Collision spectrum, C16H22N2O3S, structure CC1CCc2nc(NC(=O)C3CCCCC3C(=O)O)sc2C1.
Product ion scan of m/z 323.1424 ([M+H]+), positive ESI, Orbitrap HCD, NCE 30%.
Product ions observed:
• 323.1422 — 28;
• 305.1318 — 79;
• 195.0589 — 3;
• 169.0793 — 100;
• 155.0701 — 5;
• 127.0752 — 3;
• 109.0647 — 5;
• 81.0697 — 6
